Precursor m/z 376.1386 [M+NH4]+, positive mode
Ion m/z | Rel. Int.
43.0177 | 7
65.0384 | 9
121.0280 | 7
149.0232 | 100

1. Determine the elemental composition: C19H18O7
2. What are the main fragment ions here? 149.0232 C8H5O3+, 121.0280 C7H5O2+, 65.0384 C5H5+
3. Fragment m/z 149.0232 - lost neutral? C11H17NO4
4. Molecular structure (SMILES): CC(=O)c1cc(C(O)C(C)O)ccc1OC(=O)c1ccc2c(c1)OCO2
5. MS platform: Orbitrap ID-X
6. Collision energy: 60% (normalized)
